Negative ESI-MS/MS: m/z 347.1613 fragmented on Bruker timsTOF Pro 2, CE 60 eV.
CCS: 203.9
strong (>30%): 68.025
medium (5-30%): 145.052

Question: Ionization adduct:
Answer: [M-H]-
Question: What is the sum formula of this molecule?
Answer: C19H20N6O
Question: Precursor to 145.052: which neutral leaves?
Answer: C12H14N2O
Question: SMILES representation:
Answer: CCCN1Cc2cccc(NC(=O)c3ccc(-n4cncn4)nc3)c2C1
